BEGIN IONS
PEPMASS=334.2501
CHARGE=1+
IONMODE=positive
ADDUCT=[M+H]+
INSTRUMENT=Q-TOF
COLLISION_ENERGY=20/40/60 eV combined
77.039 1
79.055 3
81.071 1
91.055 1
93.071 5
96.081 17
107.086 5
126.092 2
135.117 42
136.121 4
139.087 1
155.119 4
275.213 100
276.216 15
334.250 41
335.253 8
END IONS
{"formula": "C19H31N3O2", "groups": "amide; tertiary amine; piperidine", "smiles": "NC(=O)CC1CCCCN1CC(=O)NC1C2CC3CC(C2)CC1C3", "name": "N-(adamantan-2-yl)-2-[2-(carbamoylmethyl)piperidin-1-yl]acetamide"}
